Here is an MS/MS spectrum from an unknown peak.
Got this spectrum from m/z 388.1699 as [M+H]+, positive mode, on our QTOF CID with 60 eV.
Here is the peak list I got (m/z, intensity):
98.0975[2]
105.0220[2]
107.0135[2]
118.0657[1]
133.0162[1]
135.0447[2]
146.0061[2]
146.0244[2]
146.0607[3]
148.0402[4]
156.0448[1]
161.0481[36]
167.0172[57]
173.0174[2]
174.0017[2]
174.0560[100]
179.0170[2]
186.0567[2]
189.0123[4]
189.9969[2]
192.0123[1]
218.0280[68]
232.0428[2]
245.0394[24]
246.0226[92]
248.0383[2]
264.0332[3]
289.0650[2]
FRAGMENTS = 246.0226 C12H8NO3S+, 218.0280 C11H8NO2S+, 189.0123 C9H5N2OS+
FORMULA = C20H25N3O3S
SMILES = CCCN1CCCN(C(=O)c2csc(-c3ccc4c(c3)OCCO4)n2)CC1
